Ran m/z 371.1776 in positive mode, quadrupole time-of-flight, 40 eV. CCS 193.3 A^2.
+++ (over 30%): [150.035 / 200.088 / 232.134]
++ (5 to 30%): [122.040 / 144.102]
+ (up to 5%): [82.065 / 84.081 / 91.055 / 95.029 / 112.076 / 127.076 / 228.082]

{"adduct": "[M+H]+", "formula": "C21H23FN2O3", "precursor_ion": "C21H24FN2O3+", "smiles": "COC(=O)C1CCN(C(C(=O)Nc2ccc(F)cc2)c2ccccc2)CC1"}
